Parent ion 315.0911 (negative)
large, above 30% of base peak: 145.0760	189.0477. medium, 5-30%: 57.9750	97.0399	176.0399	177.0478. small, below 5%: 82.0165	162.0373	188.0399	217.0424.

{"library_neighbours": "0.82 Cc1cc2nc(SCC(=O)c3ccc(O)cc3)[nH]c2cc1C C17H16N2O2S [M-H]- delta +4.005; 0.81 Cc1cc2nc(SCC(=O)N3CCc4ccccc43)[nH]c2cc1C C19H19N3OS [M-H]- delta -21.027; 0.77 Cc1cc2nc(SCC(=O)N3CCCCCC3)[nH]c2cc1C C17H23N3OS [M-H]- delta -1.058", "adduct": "[M-H]-", "neutral_mass": "316.0994", "formula": "C15H16N4O2S", "fragments": "189.0477 C10H9N2S-; 177.0478 C9H9N2S-; 145.0760 C9H9N2-", "smiles": "Cc1cc(NC(=O)CSc2nc3cc(C)c(C)cc3[nH]2)no1", "instrument": "Orbitrap ID-X", "collision_energy": "60% (normalized)"}
